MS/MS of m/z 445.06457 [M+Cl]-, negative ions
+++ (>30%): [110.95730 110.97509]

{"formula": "C20H23ClO5S", "smiles": "COc1cc(C(CC(=O)c2ccc(Cl)cc2)SCCO)cc(OC)c1OC", "name": "1-(4-chlorophenyl)-3-[(2-hydroxyethyl)sulfanyl]-3-(3,4,5-trimethoxyphenyl)propan-1-one", "instrument": "Orbitrap ID-X", "collision_energy": "15% (normalized)"}
